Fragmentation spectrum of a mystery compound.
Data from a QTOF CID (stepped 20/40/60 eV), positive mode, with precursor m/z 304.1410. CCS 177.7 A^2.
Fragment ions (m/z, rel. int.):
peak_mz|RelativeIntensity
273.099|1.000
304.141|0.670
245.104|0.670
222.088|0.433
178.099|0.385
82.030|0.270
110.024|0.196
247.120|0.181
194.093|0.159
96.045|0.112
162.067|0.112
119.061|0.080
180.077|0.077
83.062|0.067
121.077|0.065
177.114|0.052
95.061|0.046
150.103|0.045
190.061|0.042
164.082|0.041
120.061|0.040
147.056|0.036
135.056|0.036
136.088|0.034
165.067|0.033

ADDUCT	[M+H]+
NEUTRAL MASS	303.1331
FRAGMENTS	273.099 C13H13N4O3+, 247.120 C12H15N4O2+, 245.104 C12H13N4O2+, 222.088 C10H12N3O3+, 194.093 C9H12N3O2+, 178.099 C9H12N3O+, 110.024 C5H4NO2+, 82.030 C4H4NO+
NEUTRAL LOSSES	CH5N (methylamine) to 273.099
FORMULA	C14H17N5O3
RDBE	9
GROUPS	amide; lactam; pyrazole
SMILES	Cc1cc(C(=O)NC2CC(=O)N(C)C2c2ccnn2C)on1
